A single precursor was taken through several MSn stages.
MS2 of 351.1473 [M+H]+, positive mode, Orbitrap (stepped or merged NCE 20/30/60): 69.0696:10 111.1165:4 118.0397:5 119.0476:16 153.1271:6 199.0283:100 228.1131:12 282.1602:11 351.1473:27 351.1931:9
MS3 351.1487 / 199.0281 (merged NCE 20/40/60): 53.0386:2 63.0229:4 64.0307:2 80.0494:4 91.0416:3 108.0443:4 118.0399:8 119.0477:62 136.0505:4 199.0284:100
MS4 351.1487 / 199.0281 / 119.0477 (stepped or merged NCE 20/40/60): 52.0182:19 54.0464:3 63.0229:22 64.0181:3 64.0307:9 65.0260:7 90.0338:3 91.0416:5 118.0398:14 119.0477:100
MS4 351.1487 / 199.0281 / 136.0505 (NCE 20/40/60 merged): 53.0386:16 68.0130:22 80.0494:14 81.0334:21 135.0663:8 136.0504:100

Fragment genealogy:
C16H23N4O3S+, minus C10H16O gives C6H7N4O2S+, minus H2NO2S gives C6H5N3+
formula	C16H22N4O3S
smiles	C1CCC(C)(C)C(CC(=O)NS(=O)(=O)c2ccc3n[nH]nc3c2)C1
